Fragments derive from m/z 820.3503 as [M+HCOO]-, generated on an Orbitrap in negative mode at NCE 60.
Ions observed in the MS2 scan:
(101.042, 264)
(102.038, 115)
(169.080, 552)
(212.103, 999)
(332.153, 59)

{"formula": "C40H53N7O5S2", "fragments": "212.103 C9H14N3O3-; 169.080 C8H13N2S-", "smiles": "CC(C)c1nc(CN(C)C(=O)NC(CCN2CCOCC2)C(=O)NC(CCC(Cc2ccccc2)NC(=O)OCc2cncs2)Cc2ccccc2)cs1", "name": "Cobicistat"}
